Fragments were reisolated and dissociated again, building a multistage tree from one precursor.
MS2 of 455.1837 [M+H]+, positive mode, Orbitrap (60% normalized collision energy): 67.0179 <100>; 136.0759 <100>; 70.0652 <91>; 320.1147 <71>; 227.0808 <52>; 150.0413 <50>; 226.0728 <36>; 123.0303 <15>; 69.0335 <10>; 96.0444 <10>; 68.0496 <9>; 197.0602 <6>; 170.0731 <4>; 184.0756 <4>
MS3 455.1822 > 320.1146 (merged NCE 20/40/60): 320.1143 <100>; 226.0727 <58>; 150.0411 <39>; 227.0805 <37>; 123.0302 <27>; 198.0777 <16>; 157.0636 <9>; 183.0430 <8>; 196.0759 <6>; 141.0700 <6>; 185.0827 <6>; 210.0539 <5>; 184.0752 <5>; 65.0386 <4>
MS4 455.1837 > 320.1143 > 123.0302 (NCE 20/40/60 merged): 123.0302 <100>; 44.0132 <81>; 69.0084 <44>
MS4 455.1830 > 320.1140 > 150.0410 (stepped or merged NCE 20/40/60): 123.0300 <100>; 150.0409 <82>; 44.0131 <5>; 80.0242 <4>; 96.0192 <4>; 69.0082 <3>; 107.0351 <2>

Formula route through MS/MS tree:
C25H23N6O3+ -(C8H9NO)-> C17H14N5O2+ -(C12H10O)-> C5H4N5O+
formula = C25H22N6O3
smiles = CC#CC(=O)N1CCC(n2c(=O)n(-c3ccc(Oc4ccccc4)cc3)c3c(N)ncnc32)C1
name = Tirabrutinib
